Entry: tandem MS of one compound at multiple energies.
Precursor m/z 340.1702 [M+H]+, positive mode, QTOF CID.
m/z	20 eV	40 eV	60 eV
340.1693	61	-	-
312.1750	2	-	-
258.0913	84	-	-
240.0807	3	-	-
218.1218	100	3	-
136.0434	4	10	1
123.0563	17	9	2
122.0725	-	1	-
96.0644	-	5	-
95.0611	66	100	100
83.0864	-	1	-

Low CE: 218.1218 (C10H20NO2S+) most intense. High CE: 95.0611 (C5H7N2+) most intense.
FRAGMENTS: 258.0913 C10H16N3O3S+, 218.1218 C10H20NO2S+, 136.0434 C4H10NO2S+, 123.0563 C6H7N2O+, 95.0611 C5H7N2+
FORMULA: C16H25N3O3S
SMILES: Cn1ccc(CC(=O)N(C2CCCCC2)C2CCS(=O)(=O)C2)n1
